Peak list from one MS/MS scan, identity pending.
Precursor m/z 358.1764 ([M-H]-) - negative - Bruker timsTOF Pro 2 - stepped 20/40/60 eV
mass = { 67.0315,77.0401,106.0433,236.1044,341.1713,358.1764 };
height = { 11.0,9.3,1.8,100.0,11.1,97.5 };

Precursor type [M-H]-; M(neutral) = 358.1764 + 1.0073 = 359.1837 Da.
Elemental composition C19H25N3O4 (-2.3 ppm, RDBE 9), picked from 49 formulas within 10 ppm.
Main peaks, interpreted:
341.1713 C19H23N3O3-, loss of HO
236.1044 C11H14N3O3-, loss of C8H10O
77.0401 C6H5-, loss of C13H19N3O4
67.0315 C3H3N2-, loss of C16H21NO4
Substructure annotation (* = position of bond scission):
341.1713 *C1CC(Cn2cccn2)CC1NC(=O)COCc1ccc(OC)cc1
236.1044 *OCC(=O)NC1CC(Cn2cccn2)CC1O
77.0401 *c1ccc(*)cc1
67.0315 *n1cccn1
Final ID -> COc1ccc(COCC(=O)NC2CC(Cn3cccn3)CC2O)cc1 | C19H25N3O4
